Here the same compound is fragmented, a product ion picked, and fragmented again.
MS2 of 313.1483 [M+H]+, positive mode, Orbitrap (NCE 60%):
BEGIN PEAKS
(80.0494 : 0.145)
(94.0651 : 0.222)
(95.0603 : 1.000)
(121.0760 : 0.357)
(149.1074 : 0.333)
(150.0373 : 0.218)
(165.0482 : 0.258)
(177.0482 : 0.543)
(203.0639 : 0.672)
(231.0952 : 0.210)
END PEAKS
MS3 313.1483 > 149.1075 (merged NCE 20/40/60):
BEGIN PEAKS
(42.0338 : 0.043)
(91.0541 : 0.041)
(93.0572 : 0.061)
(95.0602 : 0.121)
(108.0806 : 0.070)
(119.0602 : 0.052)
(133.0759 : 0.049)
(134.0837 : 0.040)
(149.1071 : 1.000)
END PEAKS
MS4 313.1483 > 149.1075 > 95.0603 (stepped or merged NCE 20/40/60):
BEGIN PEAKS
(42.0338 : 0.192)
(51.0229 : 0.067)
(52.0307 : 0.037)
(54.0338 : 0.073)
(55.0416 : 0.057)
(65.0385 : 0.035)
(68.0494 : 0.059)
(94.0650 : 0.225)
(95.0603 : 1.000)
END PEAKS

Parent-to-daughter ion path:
C17H21N4S+ -(C8H8N2S)-> C9H13N2+ -(C4H6)-> C5H7N2+
Formula: C17H20N4S
Smiles: Cc1cccc2sc(N3CCCCC3c3cnn(C)c3)nc12
